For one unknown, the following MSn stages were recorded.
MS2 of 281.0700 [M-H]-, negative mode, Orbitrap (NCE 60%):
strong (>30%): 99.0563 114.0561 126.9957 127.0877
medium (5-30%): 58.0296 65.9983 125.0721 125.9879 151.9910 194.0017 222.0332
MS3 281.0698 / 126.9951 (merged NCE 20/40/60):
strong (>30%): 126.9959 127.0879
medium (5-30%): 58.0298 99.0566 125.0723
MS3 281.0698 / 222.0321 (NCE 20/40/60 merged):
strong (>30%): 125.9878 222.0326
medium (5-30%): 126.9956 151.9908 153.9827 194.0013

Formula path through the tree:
C13H14ClN2O3-, minus C7H10N2O2 gives C6H4ClO-
C13H14ClN2O3-, minus C2H5NO gives C11H9ClNO2-
Question: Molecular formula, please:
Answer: C13H15ClN2O3
Question: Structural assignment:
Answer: CNC(=O)C1CCCN1C(=O)c1ccc(O)c(Cl)c1
